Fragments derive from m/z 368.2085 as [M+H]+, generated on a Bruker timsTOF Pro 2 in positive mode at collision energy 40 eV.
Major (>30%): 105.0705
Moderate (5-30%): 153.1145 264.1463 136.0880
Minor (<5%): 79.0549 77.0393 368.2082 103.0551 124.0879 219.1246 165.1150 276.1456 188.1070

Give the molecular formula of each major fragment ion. 264.1463 C12H18N5O2+; 153.1145 C7H13N4+; 136.0880 C7H10N3+; 105.0705 C8H9+; 79.0549 C6H7+
Is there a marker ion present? 77.0393 = phenyl
Which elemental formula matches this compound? C20H25N5O2
Which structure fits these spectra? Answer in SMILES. N(Cc1nnc2n1CCCC2)C(=O)C1CCC(=O)N1Cc1ccc(C)cc1
